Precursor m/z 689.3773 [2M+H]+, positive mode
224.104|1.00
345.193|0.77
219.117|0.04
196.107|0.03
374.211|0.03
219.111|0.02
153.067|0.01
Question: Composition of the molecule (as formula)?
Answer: C18H24N4O3
Question: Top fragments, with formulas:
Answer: 345.193 C18H25N4O3+; 224.104 C10H14N3O3+; 196.107 C9H14N3O2+
Question: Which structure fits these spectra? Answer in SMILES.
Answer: c1cc(C)c(C)c(NC(=O)CN(C)C(=O)c2cc(CN(C)C)on2)c1
Question: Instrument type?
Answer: Bruker timsTOF Pro 2
Question: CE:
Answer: 20/40/60 eV combined
Question: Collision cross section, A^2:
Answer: 259.3
